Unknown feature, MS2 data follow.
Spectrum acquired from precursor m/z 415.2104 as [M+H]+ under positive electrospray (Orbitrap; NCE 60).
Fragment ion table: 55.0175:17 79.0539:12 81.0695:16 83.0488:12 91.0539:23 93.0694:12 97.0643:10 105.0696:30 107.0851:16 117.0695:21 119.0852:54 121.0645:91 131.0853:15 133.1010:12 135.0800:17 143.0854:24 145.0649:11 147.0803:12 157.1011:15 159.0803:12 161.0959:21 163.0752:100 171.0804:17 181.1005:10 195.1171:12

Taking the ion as [M+H]+, the neutral mass is 415.2104 - 1.0073 = 414.2031 Da.
Exam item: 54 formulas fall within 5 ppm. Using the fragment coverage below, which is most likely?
C25H31FO2S +0.6 ppm, 100%
C24H30O6 -2.7 ppm, 100%
C22H29F3O4 +3.2 ppm, 96%
Parsimony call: C24H30O6 (-2.7 ppm, RDBE 10) beats C25H31FO2S, which covers the fragments equally but needs more heteroatom kinds.
Interpreting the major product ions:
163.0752 C10H11O2+, loss of C14H20O4
161.0959 C11H13O+, loss of C13H18O5
143.0854 C11H11+, loss of C13H20O6
121.0645 C8H9O+, loss of C16H22O5
119.0852 C9H11+, loss of C15H20O6
117.0695 C9H9+, loss of C15H22O6
105.0696 C8H9+, loss of C16H22O6
91.0539 C7H7+, loss of C17H24O6
55.0175 C3H3O+, loss of C21H28O5
This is Eplerenone (C24H30O6): COC(=O)C1CC2=CC(=O)CCC2(C)C23OC2CC2(C)C(CCC24CCC(=O)O4)C13
Compound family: Lipids and lipid-like molecules > Steroids and steroid derivatives > Steroid lactones
